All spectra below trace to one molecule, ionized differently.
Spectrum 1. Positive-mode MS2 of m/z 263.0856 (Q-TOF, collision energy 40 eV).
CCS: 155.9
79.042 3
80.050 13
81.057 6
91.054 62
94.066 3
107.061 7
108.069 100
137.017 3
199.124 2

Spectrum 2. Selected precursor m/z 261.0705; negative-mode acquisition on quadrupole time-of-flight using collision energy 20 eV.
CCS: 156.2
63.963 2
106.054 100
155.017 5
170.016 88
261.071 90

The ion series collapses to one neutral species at 262.0783 from 263.0856 as [M+H]+, 262.0778 from 261.0705 as [M-H]-.
formula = C13H14N2O2S
fragments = from the [M-H]- precursor, 170.016 C6H6N2O2S-, 155.017 C7H7O2S-, 106.054 C6H6N2-
smiles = Cc1ccncc1NS(=O)(=O)Cc1ccccc1
